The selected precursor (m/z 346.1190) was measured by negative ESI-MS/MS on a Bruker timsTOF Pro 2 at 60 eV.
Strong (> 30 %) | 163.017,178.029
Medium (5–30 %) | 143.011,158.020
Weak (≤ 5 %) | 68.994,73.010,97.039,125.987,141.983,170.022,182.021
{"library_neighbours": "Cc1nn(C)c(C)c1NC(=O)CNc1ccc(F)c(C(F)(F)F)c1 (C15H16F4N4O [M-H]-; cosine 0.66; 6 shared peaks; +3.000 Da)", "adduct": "[M-H]-", "candidate_formulas": "C15H17F4N3O2 (+1.7 ppm), C11H26ClN3O5S (-5.5 ppm), C8H14F5N9O (+6.1 ppm), C12H22ClN7OS (-9.3 ppm); 76 CHNOPSFCl formulas within 10 ppm", "formula": "C15H17F4N3O2", "fragments": "182.021 C9H3F3N-; 178.029 C7H4F4N-; 163.017 C7H3F4-; 158.020 C7H3F3N-; 143.011 C7H2F3-", "smiles": "CN(CC(=O)NC1CC1)C(=O)CNc1ccc(F)c(C(F)(F)F)c1"}
